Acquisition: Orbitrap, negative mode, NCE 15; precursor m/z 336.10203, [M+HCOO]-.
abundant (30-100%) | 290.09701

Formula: C14H17N3O2S
Fragments: 290.09701 C14H16N3O2S-
Smiles: Cc1ccc2ncnc(NCC3(S(C)(=O)=O)CC3)c2c1
